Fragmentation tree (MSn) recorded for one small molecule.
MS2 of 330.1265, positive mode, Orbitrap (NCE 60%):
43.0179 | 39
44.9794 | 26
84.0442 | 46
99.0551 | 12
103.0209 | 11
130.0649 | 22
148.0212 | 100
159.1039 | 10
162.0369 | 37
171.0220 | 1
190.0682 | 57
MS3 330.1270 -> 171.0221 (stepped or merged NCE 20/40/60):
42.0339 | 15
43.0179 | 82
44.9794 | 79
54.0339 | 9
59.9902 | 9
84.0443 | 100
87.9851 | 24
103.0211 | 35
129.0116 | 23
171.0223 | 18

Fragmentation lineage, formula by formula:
C17H20N3O2S+ -(C11H13N)-> C6H7N2O2S+
Q: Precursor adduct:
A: [M+H]+
Q: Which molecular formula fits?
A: C17H19N3O2S
Q: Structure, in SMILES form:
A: C(=O)(CSc1cn(CCC)c2ccccc12)Nc1cc(C)on1
